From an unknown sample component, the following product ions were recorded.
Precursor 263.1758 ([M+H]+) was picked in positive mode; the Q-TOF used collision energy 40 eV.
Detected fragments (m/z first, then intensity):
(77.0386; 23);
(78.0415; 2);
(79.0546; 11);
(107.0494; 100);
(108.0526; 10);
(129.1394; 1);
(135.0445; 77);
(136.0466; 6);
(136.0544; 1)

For [M+H]+ the neutral molecule weighs 263.1758 - 1.0073 = 262.1685.
The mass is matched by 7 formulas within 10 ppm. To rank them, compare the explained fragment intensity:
C15H22N2O2 +1.5 ppm, 93%
C10H23ClN6 +4.8 ppm, 77%
C8H22N8S -1.1 ppm, 39%
C12H23FN2O3 -2.9 ppm, 6%
Since C15H22N2O2 explains more fragment intensity than any rival, it was chosen (+1.5 ppm, RDBE 6).
Fragments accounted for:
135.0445 C8H7O2+, loss of C7H16N2
107.0494 C7H7O+, loss of C8H16N2O
79.0546 C6H7+, loss of C9H16N2O2
77.0386 C6H5+, loss of C9H18N2O2; phenyl
Note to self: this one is Cc1ccc(O)cc1C(=O)N1CC(C)N(C)CC1C, C15H22N2O2.
